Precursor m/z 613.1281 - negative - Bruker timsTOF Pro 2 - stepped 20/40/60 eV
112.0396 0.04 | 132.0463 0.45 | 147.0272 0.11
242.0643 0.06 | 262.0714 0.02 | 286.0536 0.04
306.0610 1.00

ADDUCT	[2M-H]-
FORMULA	C15H14FNO3S
PRECURSOR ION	C30H27F2N2O6S2-
SMILES	O=C(Cc1csc2ccccc12)N1CCC(F)(C(=O)O)C1
